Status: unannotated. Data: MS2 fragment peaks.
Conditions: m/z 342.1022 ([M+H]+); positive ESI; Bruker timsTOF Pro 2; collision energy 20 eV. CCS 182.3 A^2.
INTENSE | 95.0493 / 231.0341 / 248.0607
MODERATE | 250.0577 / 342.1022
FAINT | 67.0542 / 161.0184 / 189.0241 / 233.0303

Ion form [M+H]+; neutral M computed as 342.1022 - 1.0073 = 341.0949.
Even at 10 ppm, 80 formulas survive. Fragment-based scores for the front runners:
C14H9F2N9 +0.1 ppm, 100%
C16H15N5O2S +0.8 ppm, 100%
C11H18F2N3O5P -0.9 ppm, 100%
C13H13F2N5O4 +4.0 ppm, 100%
The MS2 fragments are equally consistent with C16H15N5O2S and with C14H9F2N9; C16H15N5O2S is the formula (+0.8 ppm, RDBE 12).
Fragment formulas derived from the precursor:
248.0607 C10H10N5OS+, loss of C6H6O
231.0341 C10H7N4OS+, loss of C6H9NO
95.0493 C6H7O+, loss of C10H9N5OS
The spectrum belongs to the C16H15N5O2S compound CC(NC(=O)CSc1nnc2[nH]c3ccccc3n12)c1ccco1.
